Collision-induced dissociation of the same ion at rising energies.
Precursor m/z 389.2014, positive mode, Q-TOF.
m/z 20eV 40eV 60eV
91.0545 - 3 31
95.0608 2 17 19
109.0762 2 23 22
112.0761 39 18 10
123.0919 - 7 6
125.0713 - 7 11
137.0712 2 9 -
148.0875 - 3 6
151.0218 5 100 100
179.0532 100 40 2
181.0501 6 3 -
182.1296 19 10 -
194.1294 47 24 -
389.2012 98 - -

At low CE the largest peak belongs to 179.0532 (C10H11OS+); by high CE, 151.0218 (C8H7OS+) is largest.
ADDUCT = [M+H]+
FRAGMENTS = 194.1294 C10H16N3O+, 182.1296 C9H16N3O+, 179.0532 C10H11OS+, 151.0218 C8H7OS+, 125.0713 C6H9N2O+, 112.0761 C6H10NO+, 109.0762 C6H9N2+, 95.0608 C5H7N2+
FORMULA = C20H28N4O2S
SMILES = CCSCc1ccccc1C(=O)NCC1OCCN(C)C1c1cnn(C)c1
NAME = rac-2-[(ethylsulfanyl)methyl]-N-{[(2R,3R)-4-methyl-3-(1-methyl-1H-pyrazol-4-yl)morpholin-2-yl]methyl}benzamide
